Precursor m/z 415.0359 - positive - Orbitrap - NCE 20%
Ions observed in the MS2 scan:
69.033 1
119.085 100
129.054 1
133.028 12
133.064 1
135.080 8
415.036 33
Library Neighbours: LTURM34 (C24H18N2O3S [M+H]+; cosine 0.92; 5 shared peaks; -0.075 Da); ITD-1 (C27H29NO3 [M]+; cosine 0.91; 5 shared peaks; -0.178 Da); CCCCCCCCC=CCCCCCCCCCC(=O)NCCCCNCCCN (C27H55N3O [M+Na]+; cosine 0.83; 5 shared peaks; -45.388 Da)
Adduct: [M+H]+
Candidate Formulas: C19H12Cl2N4O3 (-0.1 ppm), C17H13ClF6OS (+1.5 ppm), C12H13F2N2O10P (+2.5 ppm); 154 CHNOPSFCl formulas within 5 ppm
Formula: C19H12Cl2N4O3
